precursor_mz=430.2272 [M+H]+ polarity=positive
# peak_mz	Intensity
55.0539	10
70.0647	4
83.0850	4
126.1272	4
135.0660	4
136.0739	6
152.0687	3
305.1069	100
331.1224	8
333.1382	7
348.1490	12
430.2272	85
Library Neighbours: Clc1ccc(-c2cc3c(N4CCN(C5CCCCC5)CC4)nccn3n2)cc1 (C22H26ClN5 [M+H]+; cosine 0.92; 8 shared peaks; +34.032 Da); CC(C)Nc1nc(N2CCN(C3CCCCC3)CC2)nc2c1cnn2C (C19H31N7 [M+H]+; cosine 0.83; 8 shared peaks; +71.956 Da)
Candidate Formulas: C22H31N5O2S (+0.2 ppm), C20H38Cl2FNO3 (-3.2 ppm), C19H37F2NO3S2 (+3.8 ppm); 42 CHNOPSFCl formulas within 5 ppm
Formula: C22H31N5O2S
Name: 2-(4-CYCLOHEXYLPIPERAZIN-1-YL)-5-(3,4-DIMETHYLBENZENESULFONYL)PYRIMIDIN-4-AMINE
Smiles: Cc1ccc(S(=O)(=O)c2cnc(N3CCN(C4CCCCC4)CC3)nc2N)cc1C
Instrument: Orbitrap ID-X
Collision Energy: merged NCE 20/45/60
